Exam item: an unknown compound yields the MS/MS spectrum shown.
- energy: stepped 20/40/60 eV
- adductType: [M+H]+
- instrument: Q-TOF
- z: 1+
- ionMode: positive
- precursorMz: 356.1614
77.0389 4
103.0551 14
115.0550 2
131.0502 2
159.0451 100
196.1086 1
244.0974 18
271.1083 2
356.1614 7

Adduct [M+H]+ -> M = 356.1614 - 1.0073 = 355.1541 Da
Mass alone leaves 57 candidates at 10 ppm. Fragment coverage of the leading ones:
C12H21N9O2S +0.7 ppm, 100%
C19H21N3O4 +2.6 ppm, 100%
C14H22ClN7O2 +5.0 ppm, 100%
C13H22N7O3P +5.5 ppm, 100%
Tie-break: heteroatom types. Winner C19H21N3O4 (+2.6 ppm, RDBE 11); runner-up C12H21N9O2S needs more element kinds.
Fragment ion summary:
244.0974 C14H14NO3+, loss of C5H8N2O
159.0451 C10H7O2+, loss of C9H15N3O2
103.0551 C8H7+, loss of C11H15N3O4
77.0389 C6H5+, loss of C13H17N3O4; phenyl
For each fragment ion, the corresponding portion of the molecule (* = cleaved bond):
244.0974 *C1COCCN1C(=O)c1oc2ccccc2c1C
159.0451 *C(=O)c1oc2ccccc2c1C
Confirmed: Cc1c(C(=O)N2CCOCC2c2nnc(C(C)C)o2)oc2ccccc12 (C19H21N3O4).
